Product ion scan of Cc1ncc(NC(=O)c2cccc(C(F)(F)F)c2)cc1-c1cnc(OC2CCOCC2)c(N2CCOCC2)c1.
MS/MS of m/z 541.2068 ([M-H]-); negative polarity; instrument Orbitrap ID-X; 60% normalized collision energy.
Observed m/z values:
Moderate at m/z 267.0880,399.1147,411.1058.
Major at m/z 145.0270 [C7H4F3-],281.1035 [C15H13N4O2-],311.1140 [C16H15N4O3-],358.0793,384.0948,397.0903,398.1109,425.1216,457.1477.
